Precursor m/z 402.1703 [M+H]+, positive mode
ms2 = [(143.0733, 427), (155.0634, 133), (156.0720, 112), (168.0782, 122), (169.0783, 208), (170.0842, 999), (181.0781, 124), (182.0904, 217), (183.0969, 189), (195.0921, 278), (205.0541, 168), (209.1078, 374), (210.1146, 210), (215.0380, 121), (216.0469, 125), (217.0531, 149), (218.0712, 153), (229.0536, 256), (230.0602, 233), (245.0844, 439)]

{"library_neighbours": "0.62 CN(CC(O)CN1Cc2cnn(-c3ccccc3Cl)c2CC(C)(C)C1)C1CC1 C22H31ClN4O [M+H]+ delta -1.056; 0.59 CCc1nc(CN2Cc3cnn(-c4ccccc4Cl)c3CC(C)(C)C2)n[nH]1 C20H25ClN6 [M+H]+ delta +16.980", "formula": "C20H24ClN5O2", "smiles": "COCc1noc(CN2Cc3cnn(-c4ccccc4Cl)c3CC(C)(C)C2)n1", "instrument": "Bruker timsTOF Pro 2", "collision_energy": "60 eV", "ccs": "196.1"}
